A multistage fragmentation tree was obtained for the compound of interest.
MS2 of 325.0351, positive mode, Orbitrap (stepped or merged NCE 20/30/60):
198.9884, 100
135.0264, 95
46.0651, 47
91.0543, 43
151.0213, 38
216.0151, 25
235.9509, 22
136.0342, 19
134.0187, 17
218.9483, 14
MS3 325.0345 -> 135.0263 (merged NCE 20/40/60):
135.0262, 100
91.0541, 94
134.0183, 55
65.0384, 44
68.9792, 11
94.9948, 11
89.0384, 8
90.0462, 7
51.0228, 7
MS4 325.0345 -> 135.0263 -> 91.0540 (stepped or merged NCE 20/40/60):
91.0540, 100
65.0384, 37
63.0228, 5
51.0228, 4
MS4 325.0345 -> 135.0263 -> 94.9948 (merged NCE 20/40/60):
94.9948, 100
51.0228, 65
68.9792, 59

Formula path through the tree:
C10H17N2O4S3+ -(C2H10N2O4S2)-> C8H7S+ -(CS)-> C7H7+
C10H17N2O4S3+ -(C2H10N2O4S2)-> C8H7S+ -(C3H4)-> C5H3S+
adduct: [M+H]+
formula: C10H16N2O4S3
class: Thiophenes / 2,3,5-trisubstituted thiophenes
name: dorzolamide
smiles: CCNC1CC(C)S(=O)(=O)c2sc(S(N)(=O)=O)cc21
